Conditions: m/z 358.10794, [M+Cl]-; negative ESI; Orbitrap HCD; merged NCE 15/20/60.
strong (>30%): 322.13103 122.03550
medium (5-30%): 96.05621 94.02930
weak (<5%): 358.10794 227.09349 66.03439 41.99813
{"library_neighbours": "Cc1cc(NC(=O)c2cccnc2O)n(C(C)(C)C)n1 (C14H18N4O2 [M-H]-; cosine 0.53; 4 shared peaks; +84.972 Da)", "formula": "C17H17N5O2", "rdbe": "12", "groups": "urea, benzene ring, pyridine, pyrazole", "smiles": "Cc1cn[nH]c1NC(=O)Nc1ccc(Cn2ccccc2=O)cc1"}
